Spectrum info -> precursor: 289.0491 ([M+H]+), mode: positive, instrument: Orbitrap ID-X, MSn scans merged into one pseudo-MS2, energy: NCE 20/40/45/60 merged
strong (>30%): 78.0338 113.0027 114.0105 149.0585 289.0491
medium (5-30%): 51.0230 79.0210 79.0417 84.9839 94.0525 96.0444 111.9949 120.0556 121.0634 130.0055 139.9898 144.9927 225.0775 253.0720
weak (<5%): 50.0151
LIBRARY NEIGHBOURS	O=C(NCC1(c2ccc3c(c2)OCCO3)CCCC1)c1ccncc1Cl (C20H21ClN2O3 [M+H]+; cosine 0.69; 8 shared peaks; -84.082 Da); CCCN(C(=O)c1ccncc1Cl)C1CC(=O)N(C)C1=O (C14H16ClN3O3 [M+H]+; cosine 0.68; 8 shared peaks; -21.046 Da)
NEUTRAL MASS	288.0414
CANDIDATE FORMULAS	C10H12N2O6S (+0.8 ppm), C13H9ClN4O2 (+1.5 ppm), C8H14F2N2O3S2 (+1.5 ppm); 33 CHNOPSFCl formulas within 5 ppm
FORMULA	C13H9ClN4O2
GROUPS	amide; benzene ring; pyridine; imidazole; aryl chloride
SMILES	O=C(Nc1ccc2[nH]c(=O)[nH]c2c1)c1ccncc1Cl
